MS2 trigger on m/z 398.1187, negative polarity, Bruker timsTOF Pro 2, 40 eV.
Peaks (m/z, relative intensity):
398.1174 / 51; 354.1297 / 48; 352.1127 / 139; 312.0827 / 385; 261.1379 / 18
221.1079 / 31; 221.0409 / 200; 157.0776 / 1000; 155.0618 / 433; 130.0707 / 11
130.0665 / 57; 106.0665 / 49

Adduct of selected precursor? [M-H]-
Neutral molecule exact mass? 399.1253
Give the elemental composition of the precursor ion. C20H20N3O4S-
Assign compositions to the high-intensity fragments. 354.1297 C19H20N3O2S-, 352.1127 C19H18N3O2S-, 312.0827 C16H14N3O2S-, 157.0776 C10H9N2-, 155.0618 C10H7N2-, 130.0665 C9H8N-
Fragment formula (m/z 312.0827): C16H14N3O2S-
Elemental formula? C20H21N3O4S
Groups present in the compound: carboxylic acid, aniline nitrogen, sulfonamide, benzene ring, pyrazole
Candidate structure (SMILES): Cc1ccc(-n2cc(S(=O)(=O)Nc3ccc(C(C)(C)C(=O)O)cc3)cn2)cc1
